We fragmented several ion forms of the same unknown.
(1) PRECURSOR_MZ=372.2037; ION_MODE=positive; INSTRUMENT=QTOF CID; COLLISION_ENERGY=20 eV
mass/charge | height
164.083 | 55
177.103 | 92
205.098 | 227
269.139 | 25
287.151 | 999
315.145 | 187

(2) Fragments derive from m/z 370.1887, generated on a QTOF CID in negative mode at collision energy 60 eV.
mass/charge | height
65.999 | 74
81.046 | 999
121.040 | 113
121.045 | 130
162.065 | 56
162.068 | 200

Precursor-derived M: 371.1964 from 372.2037 as [M+H]+, 371.1960 from 370.1887 as [M-H]-.
formula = C19H25N5O3
fragments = from the [M+H]+ precursor, 315.145 C16H19N4O3+; 287.151 C15H19N4O2+; 205.098 C11H13N2O2+; 177.103 C10H13N2O+; 164.083 C8H10N3O+
smiles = C=CCNC(=O)C1(NC(=O)c2cc(Cn3cc(C)cn3)on2)CCCCC1
